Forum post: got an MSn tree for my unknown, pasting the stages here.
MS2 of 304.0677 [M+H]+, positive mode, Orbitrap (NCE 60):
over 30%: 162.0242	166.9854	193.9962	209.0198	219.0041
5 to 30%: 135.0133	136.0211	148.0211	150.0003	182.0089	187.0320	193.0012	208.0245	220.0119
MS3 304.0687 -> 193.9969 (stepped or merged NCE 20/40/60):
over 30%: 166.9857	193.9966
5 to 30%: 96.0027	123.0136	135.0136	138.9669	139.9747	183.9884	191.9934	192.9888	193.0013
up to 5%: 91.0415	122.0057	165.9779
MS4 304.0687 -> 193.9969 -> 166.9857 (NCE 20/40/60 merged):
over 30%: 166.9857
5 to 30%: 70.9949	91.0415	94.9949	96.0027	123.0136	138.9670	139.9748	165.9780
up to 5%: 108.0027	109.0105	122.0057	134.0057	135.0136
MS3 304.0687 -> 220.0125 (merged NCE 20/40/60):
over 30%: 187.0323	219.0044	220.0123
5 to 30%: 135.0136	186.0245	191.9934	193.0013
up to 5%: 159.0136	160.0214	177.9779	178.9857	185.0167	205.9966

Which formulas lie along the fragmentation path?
C13H14N5S2+ -(C5H8N3)-> C8H6N2S2+ -(CHN)-> C7H5NS2+
C13H14N5S2+ -(C3H6N3)-> C10H8N2S2+
Best-fit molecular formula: C13H13N5S2. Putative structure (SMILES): CSc1cccc2sc(N3CC(n4nccn4)C3)nc12.
